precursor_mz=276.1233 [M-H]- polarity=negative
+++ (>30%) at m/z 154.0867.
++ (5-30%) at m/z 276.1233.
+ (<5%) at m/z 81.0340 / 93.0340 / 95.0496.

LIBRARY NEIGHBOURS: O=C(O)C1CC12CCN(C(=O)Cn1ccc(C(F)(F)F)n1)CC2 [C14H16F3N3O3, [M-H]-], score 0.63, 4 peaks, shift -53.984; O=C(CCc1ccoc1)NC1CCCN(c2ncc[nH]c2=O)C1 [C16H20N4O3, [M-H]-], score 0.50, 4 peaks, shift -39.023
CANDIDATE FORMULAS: C10H20ClN5O2 (+0.1 ppm), C9H20N5O3P (+0.7 ppm), C8H16FN7O3 (+2.6 ppm), C15H19NO4 (-3.0 ppm), C6H18F3N7S (+3.3 ppm); 8 CHNOPSFCl formulas within 5 ppm
FORMULA: C15H19NO4
SMILES: c1(CC(=O)N2CCC3(CC2)CC3C(=O)O)ccc(C)o1
INSTRUMENT: Orbitrap ID-X
COLLISION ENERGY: stepped or merged NCE 20/30/60
